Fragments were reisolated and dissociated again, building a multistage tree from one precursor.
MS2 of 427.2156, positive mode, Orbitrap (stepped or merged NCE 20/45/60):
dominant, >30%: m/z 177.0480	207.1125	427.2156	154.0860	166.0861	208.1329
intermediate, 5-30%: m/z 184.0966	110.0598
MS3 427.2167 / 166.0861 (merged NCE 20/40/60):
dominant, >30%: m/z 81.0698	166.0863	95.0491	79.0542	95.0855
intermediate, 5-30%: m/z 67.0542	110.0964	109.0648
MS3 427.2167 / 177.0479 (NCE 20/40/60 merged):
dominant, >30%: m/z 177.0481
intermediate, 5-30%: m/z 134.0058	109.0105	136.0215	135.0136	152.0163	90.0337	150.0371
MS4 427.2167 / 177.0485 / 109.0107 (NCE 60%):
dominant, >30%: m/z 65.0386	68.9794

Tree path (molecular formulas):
C23H31N4O2S+, minus C14H19N3S gives C9H12NO2+
C23H31N4O2S+, minus C14H22N2O2 gives C9H9N2S+
Question: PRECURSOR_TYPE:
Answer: [M+H]+
Question: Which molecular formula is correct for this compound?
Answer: C23H30N4O2S
Question: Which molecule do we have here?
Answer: Perospirone
Question: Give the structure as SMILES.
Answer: N1(c2nsc3ccccc23)CCN(CCCCN2C(=O)C3CCCCC3C2=O)CC1
